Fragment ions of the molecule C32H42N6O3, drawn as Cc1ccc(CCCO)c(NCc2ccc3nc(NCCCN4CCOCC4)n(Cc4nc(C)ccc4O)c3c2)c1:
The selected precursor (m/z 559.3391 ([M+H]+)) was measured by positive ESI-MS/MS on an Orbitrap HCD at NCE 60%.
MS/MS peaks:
30-100%: 128.107 186.102 250.097. 5-30%: 100.076 122.060 187.110 273.171. 0-5%: 126.091 131.060 158.071.
